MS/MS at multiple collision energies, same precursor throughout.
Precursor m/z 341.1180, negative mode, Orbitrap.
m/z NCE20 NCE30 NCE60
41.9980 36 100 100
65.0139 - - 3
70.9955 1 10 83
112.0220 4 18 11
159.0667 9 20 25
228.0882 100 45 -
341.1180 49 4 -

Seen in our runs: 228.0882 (C11H10N5O-) tops the low-energy scan, 41.9980 (CNO-) tops the high-energy scan.
- How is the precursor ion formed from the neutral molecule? [M-H]-
- What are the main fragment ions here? 228.0882 C11H10N5O-; 112.0220 C5H6NS-; 41.9980 CNO-
- What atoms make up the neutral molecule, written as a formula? C16H18N6OS
- Annotated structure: O=C(NCCNc1cc(-n2cccc2)ncn1)c1sc(C)nc1C
